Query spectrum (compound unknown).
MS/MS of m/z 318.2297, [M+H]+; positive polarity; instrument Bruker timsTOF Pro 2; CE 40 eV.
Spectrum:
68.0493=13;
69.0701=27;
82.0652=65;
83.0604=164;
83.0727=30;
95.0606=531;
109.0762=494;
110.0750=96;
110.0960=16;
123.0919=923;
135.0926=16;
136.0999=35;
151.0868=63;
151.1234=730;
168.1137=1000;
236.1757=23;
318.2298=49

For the [M+H]+ case the neutral comes to 318.2297 - 1.0073 = 317.2224 Da.
Accurate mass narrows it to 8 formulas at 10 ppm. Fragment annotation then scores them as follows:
C14H28FN5O2 -0.9 ppm, 95%
C15H32N3O2P -2.5 ppm, 95%
C17H27N5O +2.7 ppm, 97%
C16H32ClN3O -3.0 ppm, 7%
C14H31N5OS -7.9 ppm, 97%
Tie-break: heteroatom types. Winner C17H27N5O (+2.7 ppm, RDBE 7); runner-up C14H31N5OS needs more element kinds.
Here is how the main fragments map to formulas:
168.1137 C8H14N3O+, loss of C9H14N2
151.1234 C9H15N2+, loss of C8H13N3O
123.0919 C7H11N2+, loss of C10H17N3O
109.0762 C6H9N2+, loss of C11H19N3O
95.0606 C5H7N2+, loss of C12H21N3O
83.0604 C4H7N2+, loss of C13H21N3O
82.0652 C5H8N+, loss of C12H20N4O
Compound: Cc1nn(C)c(C)c1CC(=O)NC(c1cnn(C)c1)C(C)(C)C; Formula: C17H27N5O
